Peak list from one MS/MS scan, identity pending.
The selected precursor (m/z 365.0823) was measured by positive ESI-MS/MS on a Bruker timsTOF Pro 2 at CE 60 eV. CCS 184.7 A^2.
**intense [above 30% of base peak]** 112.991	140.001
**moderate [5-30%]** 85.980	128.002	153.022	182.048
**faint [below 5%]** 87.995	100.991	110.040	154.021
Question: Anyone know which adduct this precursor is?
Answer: [M+H]+
Question: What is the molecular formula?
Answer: C16H14ClFN4O3
Question: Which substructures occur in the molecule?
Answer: carboxylic acid; amide; aniline nitrogen; benzene ring; pyrrolidine; pyrimidine; aryl fluoride
Question: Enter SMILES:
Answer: O=C(Nc1cc(C(=O)O)ccc1F)c1nc(N2CCCC2)ncc1Cl
